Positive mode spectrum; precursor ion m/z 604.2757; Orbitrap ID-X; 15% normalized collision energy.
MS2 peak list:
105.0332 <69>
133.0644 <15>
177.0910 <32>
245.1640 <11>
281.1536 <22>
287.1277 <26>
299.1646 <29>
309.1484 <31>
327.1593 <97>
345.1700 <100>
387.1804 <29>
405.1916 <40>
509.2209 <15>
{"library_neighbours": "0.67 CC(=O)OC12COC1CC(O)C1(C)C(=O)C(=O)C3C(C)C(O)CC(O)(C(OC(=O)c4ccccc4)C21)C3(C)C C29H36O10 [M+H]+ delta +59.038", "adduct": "[M+NH4]+", "formula": "C31H38O11"}
